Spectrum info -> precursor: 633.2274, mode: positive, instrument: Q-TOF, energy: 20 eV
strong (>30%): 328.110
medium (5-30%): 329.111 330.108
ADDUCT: [2M+Na]+
NEUTRAL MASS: 305.1198
FORMULA: C15H19N3O2S
PRECURSOR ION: C30H38N6NaO4S2+
